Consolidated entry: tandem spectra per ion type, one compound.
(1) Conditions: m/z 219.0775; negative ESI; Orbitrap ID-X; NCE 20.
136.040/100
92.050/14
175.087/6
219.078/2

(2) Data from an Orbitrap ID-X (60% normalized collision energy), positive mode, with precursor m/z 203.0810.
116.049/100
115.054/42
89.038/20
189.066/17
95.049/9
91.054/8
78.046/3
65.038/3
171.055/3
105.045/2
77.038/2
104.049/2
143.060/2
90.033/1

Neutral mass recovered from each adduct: 220.0848 from 219.0775 as [M-H]-; 220.0843 from 203.0810 as [M+H-H2O]+.
Molecular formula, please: C11H12N2O3. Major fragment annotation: from the [M-H]- precursor, 175.087 C10H11N2O-, 136.040 C7H6NO2-, 92.050 C6H6N-. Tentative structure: O=C(Nc1cccc(C(=O)O)c1)NC1CC1. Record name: 3-[(cyclopropylcarbamoyl)amino]benzoic acid.
